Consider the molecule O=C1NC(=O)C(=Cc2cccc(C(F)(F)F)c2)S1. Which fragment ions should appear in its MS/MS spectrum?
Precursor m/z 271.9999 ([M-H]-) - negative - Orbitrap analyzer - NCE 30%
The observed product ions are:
Major, 30-100%:
200.9983 [C9H4F3S-], 41.9981 [CNO-]
Moderate, 5-30%:
271.9989 [C11H5F3NO2S-]
Minor, 0-5%:
169.0267 [C9H4F3-]
